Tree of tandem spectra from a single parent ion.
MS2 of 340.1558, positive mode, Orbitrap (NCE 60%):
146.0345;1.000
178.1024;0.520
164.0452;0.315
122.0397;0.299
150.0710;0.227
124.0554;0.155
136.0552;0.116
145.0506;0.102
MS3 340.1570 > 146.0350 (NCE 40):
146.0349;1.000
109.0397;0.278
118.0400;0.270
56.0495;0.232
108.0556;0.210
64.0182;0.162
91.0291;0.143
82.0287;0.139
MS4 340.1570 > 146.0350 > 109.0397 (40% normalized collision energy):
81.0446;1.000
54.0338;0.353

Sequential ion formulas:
C18H19FN5O+ -(C11H15FN2)-> C7H4N3O+
Which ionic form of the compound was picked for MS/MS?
[M+H]+
Elemental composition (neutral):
C18H18FN5O
2D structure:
O=C(NC1CCCN(c2ccccc2F)C1)c1cnn2cccnc12
